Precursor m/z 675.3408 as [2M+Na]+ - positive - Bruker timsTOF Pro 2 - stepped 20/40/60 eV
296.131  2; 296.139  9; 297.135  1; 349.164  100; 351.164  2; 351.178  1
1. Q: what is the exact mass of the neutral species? 326.1743
2. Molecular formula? C18H22N4O2
3. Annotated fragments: 349.164 C18H22N4NaO2+; 296.139 C17H18N3O2+
4. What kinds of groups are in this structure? amide; nitrile; benzene ring; pyrazole
5. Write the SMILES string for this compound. Cc1cc(NC(=O)CCCOc2ccccc2C)n(CCC#N)n1
